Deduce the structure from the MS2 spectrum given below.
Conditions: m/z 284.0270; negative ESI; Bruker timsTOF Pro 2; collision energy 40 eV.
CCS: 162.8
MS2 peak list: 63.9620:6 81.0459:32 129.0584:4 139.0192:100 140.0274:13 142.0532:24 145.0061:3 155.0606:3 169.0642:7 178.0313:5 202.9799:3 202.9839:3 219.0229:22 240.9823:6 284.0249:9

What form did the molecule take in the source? [M-H]-. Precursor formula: C11H11ClN3O2S-. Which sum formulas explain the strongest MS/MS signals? 219.0229 C10H7N2O2S-, 140.0274 C7H7ClN-, 81.0459 C4H5N2-. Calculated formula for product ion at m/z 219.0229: C10H7N2O2S-. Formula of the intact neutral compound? C11H12ClN3O2S. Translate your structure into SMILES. Cc1ccc(NS(=O)(=O)c2cnn(C)c2)cc1Cl.
